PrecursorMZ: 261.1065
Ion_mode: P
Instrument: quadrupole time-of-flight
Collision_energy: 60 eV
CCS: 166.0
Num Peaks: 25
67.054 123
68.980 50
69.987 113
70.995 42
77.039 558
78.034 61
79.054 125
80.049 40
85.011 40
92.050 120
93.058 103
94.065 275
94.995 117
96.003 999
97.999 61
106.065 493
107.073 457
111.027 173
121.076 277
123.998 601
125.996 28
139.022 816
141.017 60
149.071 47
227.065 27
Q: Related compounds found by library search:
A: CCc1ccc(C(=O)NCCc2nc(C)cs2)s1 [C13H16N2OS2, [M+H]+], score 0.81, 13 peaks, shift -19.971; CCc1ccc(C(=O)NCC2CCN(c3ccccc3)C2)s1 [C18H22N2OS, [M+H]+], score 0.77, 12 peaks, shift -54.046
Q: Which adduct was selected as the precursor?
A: [M+H]+
Q: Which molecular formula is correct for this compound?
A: C14H16N2OS
Q: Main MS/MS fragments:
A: 139.022 C7H7OS+; 123.998 C6H4OS+; 106.065 C7H8N+; 96.003 C5H4S+; 77.039 C6H5+
Q: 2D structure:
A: CCc1ccc(C(=O)NCc2ccc(C)nc2)s1
